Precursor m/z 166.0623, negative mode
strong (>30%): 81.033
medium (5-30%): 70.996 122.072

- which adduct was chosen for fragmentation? [M-H]-
- Possible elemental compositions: C7H9N3O2 (+0.6 ppm)
- what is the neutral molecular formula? C7H9N3O2
- Determine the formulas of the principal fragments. 122.072 C6H8N3-, 81.033 C3H3N3-
- Substructures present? carboxylic acid
- Assigned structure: O=C(O)C1CCc2nncn2C1
- Instrument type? Orbitrap ID-X
- Energy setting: 60% (normalized)
